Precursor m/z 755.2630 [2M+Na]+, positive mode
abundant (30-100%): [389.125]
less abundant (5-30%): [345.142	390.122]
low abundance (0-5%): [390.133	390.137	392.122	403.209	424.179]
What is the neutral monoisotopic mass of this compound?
366.1362
Assigned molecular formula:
C16H22N4O4S
double_bond_equivalents:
8
MS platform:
Bruker timsTOF Pro 2
Energy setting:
20/40/60 eV combined
